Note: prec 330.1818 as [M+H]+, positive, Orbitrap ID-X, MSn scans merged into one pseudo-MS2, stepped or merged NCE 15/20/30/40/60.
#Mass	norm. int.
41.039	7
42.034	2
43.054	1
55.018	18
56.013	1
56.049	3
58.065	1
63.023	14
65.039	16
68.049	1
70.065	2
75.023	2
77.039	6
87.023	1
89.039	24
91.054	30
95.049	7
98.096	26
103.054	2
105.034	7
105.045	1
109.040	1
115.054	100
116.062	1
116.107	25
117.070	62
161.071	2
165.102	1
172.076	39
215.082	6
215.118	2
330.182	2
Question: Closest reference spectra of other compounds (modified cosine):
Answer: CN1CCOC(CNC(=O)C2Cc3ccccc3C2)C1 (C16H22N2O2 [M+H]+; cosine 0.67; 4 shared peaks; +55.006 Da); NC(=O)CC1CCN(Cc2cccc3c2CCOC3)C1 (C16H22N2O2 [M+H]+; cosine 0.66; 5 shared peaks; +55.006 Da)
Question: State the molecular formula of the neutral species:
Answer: C18H23N3O3
Question: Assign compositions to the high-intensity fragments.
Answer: 215.082 C12H11N2O2+; 172.076 C11H10NO+; 116.107 C6H14NO+; 98.096 C6H12N+; 95.049 C6H7O+; 65.039 C5H5+; 55.018 C3H3O+; 41.039 C3H5+
Question: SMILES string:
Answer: CC1CN(C(=O)NC(C)c2ncc(-c3ccccc3)o2)CC(C)O1
